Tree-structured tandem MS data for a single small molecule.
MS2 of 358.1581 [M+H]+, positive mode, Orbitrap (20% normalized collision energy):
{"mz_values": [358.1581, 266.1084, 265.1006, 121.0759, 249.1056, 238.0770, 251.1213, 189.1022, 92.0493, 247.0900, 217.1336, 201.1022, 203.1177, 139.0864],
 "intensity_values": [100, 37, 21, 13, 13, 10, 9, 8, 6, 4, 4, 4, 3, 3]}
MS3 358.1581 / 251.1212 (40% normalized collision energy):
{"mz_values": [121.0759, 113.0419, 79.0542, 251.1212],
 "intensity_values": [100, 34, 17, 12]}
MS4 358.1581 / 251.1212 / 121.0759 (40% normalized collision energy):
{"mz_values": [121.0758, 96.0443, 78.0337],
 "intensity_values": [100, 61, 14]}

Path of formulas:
C19H24N3O2S+, minus C6H5NO gives C13H19N2OS+, minus C6H10OS gives C7H9N2+
1. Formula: C19H23N3O2S
2. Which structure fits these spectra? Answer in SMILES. c1ccccc1N=S1(=O)CCC2(CC1)CN(c1ccccn1)CCO2
